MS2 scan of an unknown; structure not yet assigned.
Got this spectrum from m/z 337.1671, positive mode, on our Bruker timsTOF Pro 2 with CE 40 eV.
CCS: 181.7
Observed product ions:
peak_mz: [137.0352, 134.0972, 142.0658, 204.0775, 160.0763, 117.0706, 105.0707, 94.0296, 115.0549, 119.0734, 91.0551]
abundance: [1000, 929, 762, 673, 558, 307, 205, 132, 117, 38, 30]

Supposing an [M+H]+ ion, M works out to 337.1671 - 1.0073 = 336.1598 Da.
41 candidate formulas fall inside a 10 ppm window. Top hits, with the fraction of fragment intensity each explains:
C16H21FN4O3 +0.2 ppm, 100%
C19H20N4O2 +3.6 ppm, 100%
C9H18F2N10O2 +4.8 ppm, 98%
C16H24N4O2S -6.5 ppm, 100%
Rather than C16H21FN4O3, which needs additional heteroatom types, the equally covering C19H20N4O2 is selected (+3.6 ppm, RDBE 12).
Interpretation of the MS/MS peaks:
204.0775 C10H10N3O2+, loss of C9H11N
160.0763 C10H10NO+, loss of C9H11N3O
142.0658 C10H8N+, loss of C9H13N3O2
137.0352 C6H5N2O2+, loss of C13H16N2
134.0972 C9H12N+, loss of C10H9N3O2
117.0706 C9H9+, loss of C10H12N4O2
105.0707 C8H9+, loss of C11H12N4O2
Proposed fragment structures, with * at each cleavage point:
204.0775 *C(=O)Nc1ncccc1OCCCC#N
160.0763 *C(=O)N1CCc2ccccc2C1
137.0352 *Oc1cccnc1NC(*)=O
134.0972 *N1CCc2ccccc2C1
The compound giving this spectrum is N-[3-(3-cyanopropoxy)pyridin-2-yl]-1,2,3,4-tetrahydroisoquinoline-2-carboxamide, C19H20N4O2, SMILES N#CCCCOc1cccnc1NC(=O)N1CCc2ccccc2C1.
